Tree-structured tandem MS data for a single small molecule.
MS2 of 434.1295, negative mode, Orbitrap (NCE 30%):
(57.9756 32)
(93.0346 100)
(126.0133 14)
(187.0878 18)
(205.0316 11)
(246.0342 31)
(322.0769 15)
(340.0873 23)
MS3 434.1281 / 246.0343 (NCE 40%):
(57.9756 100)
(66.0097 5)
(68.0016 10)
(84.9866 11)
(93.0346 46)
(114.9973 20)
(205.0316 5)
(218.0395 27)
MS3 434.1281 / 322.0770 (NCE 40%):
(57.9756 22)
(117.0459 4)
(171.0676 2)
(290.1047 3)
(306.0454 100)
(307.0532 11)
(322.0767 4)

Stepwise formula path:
C22H20N5O3S-, minus C11H12N2O gives C11H8N3O2S-
C22H20N5O3S-, minus C6H8O2 gives C16H12N5OS-
Adduct: [M-H]-
Formula: C22H21N5O3S
Smiles: n1c(SCC(=O)c2c(C)n(C)n(-c3ccccc3)c2=O)n[nH]c1COc1ccccc1
